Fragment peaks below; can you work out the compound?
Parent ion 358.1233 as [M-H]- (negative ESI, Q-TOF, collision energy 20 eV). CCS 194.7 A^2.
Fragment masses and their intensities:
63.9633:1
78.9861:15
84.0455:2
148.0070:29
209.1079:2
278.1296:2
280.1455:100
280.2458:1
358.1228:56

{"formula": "C18H21N3O3S", "smiles": "CN(CC(=O)Nc1ccc(N2CCc3ccccc32)cc1)S(C)(=O)=O"}
